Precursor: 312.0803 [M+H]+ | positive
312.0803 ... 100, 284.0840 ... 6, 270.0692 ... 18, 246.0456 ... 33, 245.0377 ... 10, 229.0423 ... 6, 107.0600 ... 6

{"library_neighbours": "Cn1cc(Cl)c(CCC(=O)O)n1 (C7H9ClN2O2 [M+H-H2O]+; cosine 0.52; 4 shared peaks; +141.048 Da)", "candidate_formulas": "C16H13N3O2S (+0.6 ppm), C7H17Cl2F2N5O2 (+0.9 ppm), C8H14F5N3O2S (+1.1 ppm), C24H9N (-1.5 ppm), C13H11F2N3O4 (+4.1 ppm); 30 CHNOPSFCl formulas within 5 ppm", "formula": "C16H13N3O2S", "precursor_ion": "C16H14N3O2S+", "rdbe": "12", "class": "Organoheterocyclic compounds > Thienopyrimidines", "name": "2-methyl-5-(5-methyl-2-furanyl)-3-(1-pyrrolyl)-4-thieno[2,3-d]pyrimidinone", "smiles": "Cc1ccc(-c2csc3nc(C)n(-n4cccc4)c(=O)c23)o1", "instrument": "Orbitrap ID-X", "collision_energy": "NCE 20%"}
